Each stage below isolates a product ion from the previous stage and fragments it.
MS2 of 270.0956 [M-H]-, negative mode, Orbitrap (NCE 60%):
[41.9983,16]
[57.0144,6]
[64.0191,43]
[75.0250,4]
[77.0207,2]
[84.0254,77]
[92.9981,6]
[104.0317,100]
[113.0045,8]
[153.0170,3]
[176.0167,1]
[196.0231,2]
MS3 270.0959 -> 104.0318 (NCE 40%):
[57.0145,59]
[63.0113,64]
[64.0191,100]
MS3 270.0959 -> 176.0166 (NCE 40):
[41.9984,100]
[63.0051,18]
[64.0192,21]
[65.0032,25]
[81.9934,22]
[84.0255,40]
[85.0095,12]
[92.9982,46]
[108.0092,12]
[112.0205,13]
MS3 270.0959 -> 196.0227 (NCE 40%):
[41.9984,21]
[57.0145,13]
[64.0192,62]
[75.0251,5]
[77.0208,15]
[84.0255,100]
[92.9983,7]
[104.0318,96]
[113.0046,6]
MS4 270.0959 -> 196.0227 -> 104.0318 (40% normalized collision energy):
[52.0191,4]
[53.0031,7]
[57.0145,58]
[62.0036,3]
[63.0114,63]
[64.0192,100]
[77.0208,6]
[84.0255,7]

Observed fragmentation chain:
C10H15F3NO4- -(C6H11FO4)-> C4H4F2N-
C10H15F3NO4- -(C4H11FO)-> C6H4F2NO3-
C10H15F3NO4- -(C4H10O)-> C6H5F3NO3- -(C2HFO3)-> C4H4F2N-
FORMULA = C10H16F3NO4
SMILES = CC(C)(C)OC(=O)NC(CCC(F)(F)F)C(=O)O
